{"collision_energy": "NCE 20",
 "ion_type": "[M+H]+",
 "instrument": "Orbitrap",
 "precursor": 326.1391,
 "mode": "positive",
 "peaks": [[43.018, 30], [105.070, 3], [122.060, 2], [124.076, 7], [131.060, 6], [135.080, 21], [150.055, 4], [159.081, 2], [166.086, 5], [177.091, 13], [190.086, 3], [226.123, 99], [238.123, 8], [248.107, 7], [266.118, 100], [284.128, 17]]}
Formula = C19H19NO4
Smiles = N1(c2ccc(OC)cc2)C(=O)C(OC(C)=O)C1c1ccc(C)cc1
